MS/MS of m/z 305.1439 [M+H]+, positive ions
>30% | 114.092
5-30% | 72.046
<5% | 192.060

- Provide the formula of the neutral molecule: C15H20N4OS
- Annotated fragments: 114.092 C6H12NO+, 72.046 C3H6NO+
- Structure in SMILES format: Cc1ccc(-c2nnc(SCCCC(=O)N(C)C)[nH]2)cc1
- Instrument: Bruker timsTOF Pro 2
- Which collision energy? 40 eV
- CCS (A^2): 172.7
